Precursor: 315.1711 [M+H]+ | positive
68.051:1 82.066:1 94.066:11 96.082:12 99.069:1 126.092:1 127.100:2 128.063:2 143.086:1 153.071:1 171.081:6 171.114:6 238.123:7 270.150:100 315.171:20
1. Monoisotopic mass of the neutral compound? 314.1630
2. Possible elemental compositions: C18H22N2O3 (+2.5 ppm), C16H19FN6 (-5.4 ppm), C13H28FO5P (-6.4 ppm); 35 CHNOPSFCl formulas within 10 ppm
3. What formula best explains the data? C18H22N2O3
4. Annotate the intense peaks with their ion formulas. 270.150 C17H20NO2+, 238.123 C16H16NO+, 171.081 C12H11O+, 96.082 C6H10N+, 94.066 C6H8N+
5. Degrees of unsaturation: 9
6. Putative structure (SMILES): COC1CC(C(N)=O)N(CCOc2cccc3ccccc23)C1
7. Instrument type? Bruker timsTOF Pro 2
8. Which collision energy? 20/40/60 eV combined
9. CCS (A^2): 173.1
